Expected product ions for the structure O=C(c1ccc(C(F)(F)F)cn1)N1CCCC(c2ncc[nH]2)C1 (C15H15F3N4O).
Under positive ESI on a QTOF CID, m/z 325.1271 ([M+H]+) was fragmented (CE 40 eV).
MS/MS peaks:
Large [above 30% of base peak]: 123.0928	135.0927	146.0220 [C6H3F3N+]	174.0174 [C7H3F3NO+]	325.1282 [C15H16F3N4O+]
Medium [5-30%]: 81.0462	95.0616	119.0612	120.0690	150.1038	164.0329	296.1011 [C14H13F3N3O+]
Ion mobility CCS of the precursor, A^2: 171.8
